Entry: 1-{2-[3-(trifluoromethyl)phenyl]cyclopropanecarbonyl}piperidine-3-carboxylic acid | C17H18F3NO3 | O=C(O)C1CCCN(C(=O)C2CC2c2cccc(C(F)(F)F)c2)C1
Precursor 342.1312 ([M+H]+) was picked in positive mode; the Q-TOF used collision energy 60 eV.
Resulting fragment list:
strong (>30%): 144.0575 195.0426 193.0466 165.0511 145.0451 116.0619 84.0811 164.0439
CCS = 174.0
